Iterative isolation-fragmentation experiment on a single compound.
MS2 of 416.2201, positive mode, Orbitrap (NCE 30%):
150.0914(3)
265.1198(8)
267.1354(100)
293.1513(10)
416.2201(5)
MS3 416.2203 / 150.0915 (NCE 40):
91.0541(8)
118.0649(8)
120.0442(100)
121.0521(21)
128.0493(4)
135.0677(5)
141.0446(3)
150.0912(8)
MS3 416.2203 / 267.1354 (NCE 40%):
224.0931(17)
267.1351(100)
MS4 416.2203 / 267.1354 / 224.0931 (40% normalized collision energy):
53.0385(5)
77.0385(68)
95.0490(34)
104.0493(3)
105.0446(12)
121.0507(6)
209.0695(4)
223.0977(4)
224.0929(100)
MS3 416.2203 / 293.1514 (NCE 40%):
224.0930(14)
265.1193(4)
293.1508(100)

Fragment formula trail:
C23H26N7O+, minus C14H14N6 gives C9H12NO+
C23H26N7O+, minus C9H11NO gives C14H15N6+, minus C2H5N gives C12H10N5+
C23H26N7O+, minus C7H9NO gives C16H17N6+
1. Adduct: [M+H]+
2. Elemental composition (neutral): C23H25N7O
3. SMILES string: COc1ccccc1N1CCN(c2nc(Nc3ccccc3)c3cnn(C)c3n2)CC1
